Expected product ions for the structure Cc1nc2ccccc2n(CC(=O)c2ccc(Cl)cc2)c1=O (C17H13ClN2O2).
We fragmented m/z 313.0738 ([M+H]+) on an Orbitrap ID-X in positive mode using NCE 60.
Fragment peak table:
S (30-100%): 131.0599 [C8H7N2+],138.9941 [C7H4ClO+],146.0834 [C9H10N2+]
M (5-30%): 125.0148 [C7H6Cl+],132.0678 [C8H8N2+],139.0055,145.0756 [C9H9N2+],160.0628 [C9H8N2O+],174.0785 [C10H10N2O+]
W (0-5%): 129.0097,133.0754 [C8H9N2+],218.0835 [C15H10N2+],232.0994 [C16H12N2+],242.0603,285.0788 [C16H14ClN2O+]
